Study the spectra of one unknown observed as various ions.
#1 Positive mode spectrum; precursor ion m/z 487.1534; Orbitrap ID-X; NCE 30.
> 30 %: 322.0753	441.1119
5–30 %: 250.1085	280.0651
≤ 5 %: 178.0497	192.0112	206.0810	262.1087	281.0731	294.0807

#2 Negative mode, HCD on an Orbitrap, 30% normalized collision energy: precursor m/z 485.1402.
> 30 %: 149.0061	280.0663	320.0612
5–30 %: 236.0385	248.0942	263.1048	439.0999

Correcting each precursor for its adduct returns 486.1461 from 487.1534 as [M+H]+, 486.1475 from 485.1402 as [M-H]-.
{"formula": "C25H22N6O3S", "fragments": "from the [M-H]- precursor, 439.0999 C23H15N6O2S-, 320.0612 C16H10N5OS-, 280.0663 C14H10N5S-, 236.0385 C11H10NO3S-, 149.0061 C8H5OS-", "smiles": "CCOC(=O)c1ccccc1NC(=O)CSc1nnc2c3cc(-c4ccc(C)cc4)nn3ccn12"}
